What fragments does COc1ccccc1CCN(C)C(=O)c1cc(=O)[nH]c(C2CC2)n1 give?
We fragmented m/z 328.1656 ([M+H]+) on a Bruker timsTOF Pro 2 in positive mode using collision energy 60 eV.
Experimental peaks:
strong (>30%): 77.039 79.054 103.055 105.070
medium (5-30%): 91.054 120.057 135.081
weak (<5%): 119.049
